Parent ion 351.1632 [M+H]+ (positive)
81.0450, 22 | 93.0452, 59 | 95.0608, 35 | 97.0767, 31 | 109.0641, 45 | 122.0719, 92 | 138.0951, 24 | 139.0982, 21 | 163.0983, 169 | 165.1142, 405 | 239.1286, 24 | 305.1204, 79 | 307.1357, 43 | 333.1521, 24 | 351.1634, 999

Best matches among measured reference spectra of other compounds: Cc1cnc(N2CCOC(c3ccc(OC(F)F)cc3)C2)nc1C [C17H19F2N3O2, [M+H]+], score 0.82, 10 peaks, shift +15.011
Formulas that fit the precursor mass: C12H23F5N4S (-1.2 ppm), C17H20F2N4O2 (+1.4 ppm), C14H21F3N4O3 (-1.9 ppm), C11H22N6O7 (+2.6 ppm), C17H29ClFO2P (-5.3 ppm); 61 CHNOPSFCl formulas within 10 ppm
Which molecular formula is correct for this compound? C17H20F2N4O2
Proposed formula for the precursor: C17H21F2N4O2+
Major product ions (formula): 307.1357 C15H17F2N4O+; 305.1204 C15H15F2N4O+; 163.0983 C8H11N4+; 109.0641 C7H9O+; 93.0452 C5H5N2+
Q: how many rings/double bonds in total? 9
Structure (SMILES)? CN(C)c1ccnc(N2CCOC(c3ccc(OC(F)F)cc3)C2)n1
MS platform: Bruker timsTOF Pro 2
CE: 20/40/60 eV combined
Collision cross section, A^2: 182.8
